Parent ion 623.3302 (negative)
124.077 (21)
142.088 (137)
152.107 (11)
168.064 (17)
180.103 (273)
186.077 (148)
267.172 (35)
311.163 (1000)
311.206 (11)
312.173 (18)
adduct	[2M-H]-
formula	C15H24N2O5
smiles	COCCN1CC(C(=O)NC2CCC(C(=O)O)CC2)CC1=O
instrument	Bruker timsTOF Pro 2
collision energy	60 eV
ccs	256.7
